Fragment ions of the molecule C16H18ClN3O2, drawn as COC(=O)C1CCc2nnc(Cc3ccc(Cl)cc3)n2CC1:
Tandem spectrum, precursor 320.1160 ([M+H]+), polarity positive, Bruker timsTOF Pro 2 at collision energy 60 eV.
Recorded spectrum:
      peak       Mass        int Annotation
===========================================
         1    77.0390         10      C6H5+
         2    92.0499          8
         3    94.0653         15
         4   125.0158        100    C7H6Cl+
         5   133.0643         23
         6   143.0738         10
         7   148.0876         25   C8H10N3+
         8   244.0646         11 C13H11ClN3+
